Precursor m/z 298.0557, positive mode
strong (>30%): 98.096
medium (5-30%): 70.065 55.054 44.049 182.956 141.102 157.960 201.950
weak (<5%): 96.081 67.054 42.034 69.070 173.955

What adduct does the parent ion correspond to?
[M+H]+
Formula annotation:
C12H16BrN3O
Precursor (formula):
C12H17BrN3O+
Suggested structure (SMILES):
CN1CCC(NC(=O)c2ncccc2Br)CC1
Instrument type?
Orbitrap ID-X
Collision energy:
NCE 45
